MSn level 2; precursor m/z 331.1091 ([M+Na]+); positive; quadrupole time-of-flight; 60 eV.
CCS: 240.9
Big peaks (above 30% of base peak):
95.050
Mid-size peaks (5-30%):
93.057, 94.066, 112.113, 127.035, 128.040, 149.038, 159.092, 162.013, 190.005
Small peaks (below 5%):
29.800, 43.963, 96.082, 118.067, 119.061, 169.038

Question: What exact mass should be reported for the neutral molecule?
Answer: 308.1195
Question: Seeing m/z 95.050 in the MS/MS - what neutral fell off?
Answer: C9H13N2NaO2S
Question: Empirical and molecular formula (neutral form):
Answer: C15H20N2O3S
Question: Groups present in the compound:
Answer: amide, lactam, thioether, furan
Question: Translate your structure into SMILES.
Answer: N12C(=O)CCC1(C)SCC2C(=O)N(C)Cc1ccc(C)o1
